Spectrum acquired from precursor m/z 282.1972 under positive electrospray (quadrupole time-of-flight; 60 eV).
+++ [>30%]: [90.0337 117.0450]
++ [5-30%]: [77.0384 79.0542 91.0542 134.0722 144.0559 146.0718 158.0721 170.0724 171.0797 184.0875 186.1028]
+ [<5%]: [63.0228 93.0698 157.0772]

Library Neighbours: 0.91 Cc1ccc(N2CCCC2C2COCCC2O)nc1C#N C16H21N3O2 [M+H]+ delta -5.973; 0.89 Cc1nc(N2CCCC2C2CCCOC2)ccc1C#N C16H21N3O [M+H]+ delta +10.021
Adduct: [M+H-H2O]+
Neutral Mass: 299.1998
Candidate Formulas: C18H25N3O (+2.4 ppm), C17H30ClNO (-3.7 ppm), C8H23F2N9O (+3.8 ppm); 11 CHNOPSFCl formulas within 10 ppm
Formula: C18H25N3O
Precursor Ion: C18H24N3+
Fragments: 186.1028 C11H12N3+, 171.0797 C10H9N3+, 170.0724 C10H8N3+, 146.0718 C8H8N3+, 117.0450 C7H5N2+, 91.0542 C7H7+, 90.0337 C6H4N+, 77.0384 C6H5+
Rdbe: 8
Smiles: CC1(O)CCCCC1C1CCCN1c1ccc(C)c(C#N)n1
